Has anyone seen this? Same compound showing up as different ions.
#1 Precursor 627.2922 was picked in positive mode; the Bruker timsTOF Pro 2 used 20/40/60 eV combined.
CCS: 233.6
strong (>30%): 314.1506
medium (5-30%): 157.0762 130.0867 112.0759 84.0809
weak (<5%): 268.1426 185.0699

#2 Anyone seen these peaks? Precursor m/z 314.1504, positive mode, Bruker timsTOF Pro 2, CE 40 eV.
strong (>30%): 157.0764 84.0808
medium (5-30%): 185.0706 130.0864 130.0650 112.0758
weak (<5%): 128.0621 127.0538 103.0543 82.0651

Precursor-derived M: 313.1425 from 627.2922 as [2M+H]+, 313.1431 from 314.1504 as [M+H]+.
Q: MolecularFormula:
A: C17H19N3O3
Q: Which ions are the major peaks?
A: from the [2M+H]+ precursor, 314.1506 C17H20N3O3+; 157.0762 C10H9N2+; 130.0867 C6H12NO2+; 112.0759 C6H10NO+; 84.0809 C5H10N+
Q: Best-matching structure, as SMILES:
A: CC1(C(=O)O)CCN(C(=O)Cc2ccc(-n3cccn3)cc2)C1
